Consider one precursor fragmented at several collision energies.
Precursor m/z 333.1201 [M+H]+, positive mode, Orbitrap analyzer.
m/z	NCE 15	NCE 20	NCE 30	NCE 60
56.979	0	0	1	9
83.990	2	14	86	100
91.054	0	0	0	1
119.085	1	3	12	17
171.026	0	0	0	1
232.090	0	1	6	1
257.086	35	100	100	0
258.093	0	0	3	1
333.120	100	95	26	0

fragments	257.086 C13H13N4S+, 119.085 C9H11+
formula	C16H20N4S2
smiles	CCCSCc1nnc2sc(Cc3ccc(C)c(C)c3)nn12
